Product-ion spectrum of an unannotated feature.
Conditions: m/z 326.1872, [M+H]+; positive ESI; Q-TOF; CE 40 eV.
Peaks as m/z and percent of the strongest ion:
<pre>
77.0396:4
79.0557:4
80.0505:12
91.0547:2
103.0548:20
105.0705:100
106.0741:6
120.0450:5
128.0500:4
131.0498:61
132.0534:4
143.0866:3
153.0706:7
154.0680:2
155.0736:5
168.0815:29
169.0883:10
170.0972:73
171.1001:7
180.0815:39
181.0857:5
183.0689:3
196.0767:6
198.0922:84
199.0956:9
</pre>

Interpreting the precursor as [M+H]+ gives M = 326.1872 - 1.0073, i.e. 325.1799 Da.
The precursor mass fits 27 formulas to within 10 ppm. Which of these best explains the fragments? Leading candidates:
C10H25FN7O2P +2.4 ppm, 57%
C19H23N3O2 +2.8 ppm, 90%
C12H20FN9O +7.5 ppm, 83%
C24H23N -9.6 ppm, 56%
We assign C19H23N3O2, which fits the MS/MS peaks best (+2.8 ppm; RDBE = 10).
Reading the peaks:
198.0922 C13H12NO+, loss of C6H12N2O
180.0815 C13H10N+, loss of C6H14N2O2
170.0972 C12H12N+, loss of C7H12N2O2
168.0815 C12H10N+, loss of C7H14N2O2
105.0705 C8H9+, loss of C11H15N3O2
Final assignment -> N-(2-methyl-6-oxopiperidin-3-yl)-1-(2-phenylethyl)-1H-pyrrole-2-carboxamide, C19H23N3O2, CC1NC(=O)CCC1NC(=O)c1cccn1CCc1ccccc1
